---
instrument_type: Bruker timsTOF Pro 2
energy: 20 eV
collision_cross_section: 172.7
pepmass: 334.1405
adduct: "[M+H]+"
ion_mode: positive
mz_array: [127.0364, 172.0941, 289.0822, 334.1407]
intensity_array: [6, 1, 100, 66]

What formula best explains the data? C14H21F2N3O2S
Product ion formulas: 289.0822 C12H15F2N2O2S+; 127.0364 C7H5F2+
Please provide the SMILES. CN(C)S(=O)(=O)NC1CCCN(Cc2c(F)cccc2F)C1
Identify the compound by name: ({1-[(2,6-difluorophenyl)methyl]piperidin-3-yl}sulfamoyl)dimethylamine
